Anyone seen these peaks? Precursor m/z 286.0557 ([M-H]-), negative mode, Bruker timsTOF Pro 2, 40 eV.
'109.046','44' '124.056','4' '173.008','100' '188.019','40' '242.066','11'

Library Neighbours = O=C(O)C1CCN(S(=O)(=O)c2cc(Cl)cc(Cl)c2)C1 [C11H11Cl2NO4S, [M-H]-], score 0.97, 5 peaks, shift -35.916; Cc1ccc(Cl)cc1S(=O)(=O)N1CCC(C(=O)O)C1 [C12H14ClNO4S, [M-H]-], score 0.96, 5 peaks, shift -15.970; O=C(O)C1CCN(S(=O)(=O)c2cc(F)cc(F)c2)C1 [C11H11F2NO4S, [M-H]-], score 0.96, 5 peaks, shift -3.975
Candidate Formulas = C12H14FNO4S (+0.8 ppm), C8H13N7OS2 (+2.4 ppm), C9H15F2NO5S (-3.2 ppm); 37 CHNOPSFCl formulas within 10 ppm
Formula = C12H14FNO4S
Fragments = 242.066 C11H13FNO2S-; 188.019 C7H7FNO2S-; 173.008 C7H6FO2S-; 109.046 C7H6F-
Groups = carboxylic acid, sulfonamide, benzene ring, pyrrolidine, aryl fluoride
Smiles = Cc1cc(F)ccc1S(=O)(=O)N1CCC(C(=O)O)C1
